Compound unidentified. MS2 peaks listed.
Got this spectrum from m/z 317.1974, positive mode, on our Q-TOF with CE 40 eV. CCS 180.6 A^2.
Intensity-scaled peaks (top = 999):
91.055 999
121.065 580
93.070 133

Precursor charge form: [M+H]+. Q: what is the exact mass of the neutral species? 316.1899. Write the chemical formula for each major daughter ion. 121.065 C8H9O+, 93.070 C7H9+, 91.055 C7H7+. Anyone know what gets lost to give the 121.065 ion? C9H16N4O. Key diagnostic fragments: 91.055 = benzyl/tropylium. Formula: C17H24N4O2. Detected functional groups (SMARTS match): methoxy; tertiary amine; aniline nitrogen; benzene ring; piperidine. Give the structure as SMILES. C1CCN(Cc2ccccc2OC)CC1c1nc(N(C)C)no1.
